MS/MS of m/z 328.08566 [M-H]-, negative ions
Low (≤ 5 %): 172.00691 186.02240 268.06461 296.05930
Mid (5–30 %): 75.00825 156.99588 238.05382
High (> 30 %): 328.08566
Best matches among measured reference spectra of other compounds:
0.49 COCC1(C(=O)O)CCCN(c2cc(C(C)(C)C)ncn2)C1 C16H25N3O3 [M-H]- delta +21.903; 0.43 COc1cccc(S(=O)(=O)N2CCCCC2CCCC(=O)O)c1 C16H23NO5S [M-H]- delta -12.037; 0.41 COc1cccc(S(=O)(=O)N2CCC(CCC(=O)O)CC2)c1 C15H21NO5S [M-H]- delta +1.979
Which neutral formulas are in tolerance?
C8H17F5N3O3P (+0.5 ppm), C14H19NO6S (-1.1 ppm), C10H13ClFN9O (+4.2 ppm); 27 CHNOPSFCl formulas within 5 ppm
Determine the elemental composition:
C14H19NO6S
Inferred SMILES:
O=C(O)COC1CCN(S(=O)(=O)c2ccccc2OC)CC1
Which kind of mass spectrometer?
Orbitrap ID-X
Which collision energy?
NCE 20
